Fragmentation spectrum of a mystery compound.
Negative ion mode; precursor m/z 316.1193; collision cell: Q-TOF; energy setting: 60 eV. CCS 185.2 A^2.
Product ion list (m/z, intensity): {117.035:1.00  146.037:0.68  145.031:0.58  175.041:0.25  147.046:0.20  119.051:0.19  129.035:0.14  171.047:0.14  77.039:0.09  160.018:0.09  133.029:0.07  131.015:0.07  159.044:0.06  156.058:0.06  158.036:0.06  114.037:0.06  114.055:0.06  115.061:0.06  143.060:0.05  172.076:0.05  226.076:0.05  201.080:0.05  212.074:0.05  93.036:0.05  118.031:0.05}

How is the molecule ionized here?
[M-H]-
Exact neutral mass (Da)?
317.1263
PRECURSOR_FORMULA:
C17H18NO5-
Formula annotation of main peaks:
175.041 C10H7O3-, 171.047 C11H7O2-, 147.046 C9H7O2-, 146.037 C9H6O2-, 145.031 C9H5O2-, 129.035 C9H5O-, 119.051 C8H7O-, 117.035 C8H5O-
Calculated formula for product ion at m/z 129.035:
C9H5O-
If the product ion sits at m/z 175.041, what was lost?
C7H11NO2
What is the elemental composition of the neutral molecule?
C17H19NO5
What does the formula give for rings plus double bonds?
9
Identify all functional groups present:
carboxylic acid; amide; benzene ring; pyrrolidine
Please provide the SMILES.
O=C(O)C1CCCN1C(=O)C1CC1c1ccc2c(c1)OCCO2
